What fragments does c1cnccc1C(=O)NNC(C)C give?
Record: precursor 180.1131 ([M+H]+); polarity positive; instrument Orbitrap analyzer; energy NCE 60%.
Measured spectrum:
41.038 99 C3H5+
43.054 69 C3H7+
51.023 317
56.049 39 C3H6N+
65.038 50
66.034 80
78.034 739 C5H4N+
79.041 999 C5H5N+
80.049 222 C5H6N+
93.044 188 C5H5N2+
96.044 43
106.028 117 C6H4NO+
108.044 64 C6H6NO+
120.055 57 C6H6N3+
121.039 371 C6H5N2O+
